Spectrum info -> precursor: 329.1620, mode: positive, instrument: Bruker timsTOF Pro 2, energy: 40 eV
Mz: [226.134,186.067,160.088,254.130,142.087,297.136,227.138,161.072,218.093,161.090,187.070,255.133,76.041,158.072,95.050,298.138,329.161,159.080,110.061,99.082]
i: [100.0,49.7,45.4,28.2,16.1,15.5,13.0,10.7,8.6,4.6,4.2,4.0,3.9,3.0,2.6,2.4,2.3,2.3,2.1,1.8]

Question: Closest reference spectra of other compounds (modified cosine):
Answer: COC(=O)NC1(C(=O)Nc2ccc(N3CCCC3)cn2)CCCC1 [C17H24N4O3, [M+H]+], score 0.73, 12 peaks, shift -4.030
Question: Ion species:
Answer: [M+H]+
Question: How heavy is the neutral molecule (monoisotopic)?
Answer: 328.1535
Question: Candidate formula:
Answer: C17H20N4O3
Question: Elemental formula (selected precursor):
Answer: C17H21N4O3+
Question: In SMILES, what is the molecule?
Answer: COC(=O)NC1(C(=O)Nc2ccc(-c3ncc[nH]3)cc2)CCCC1
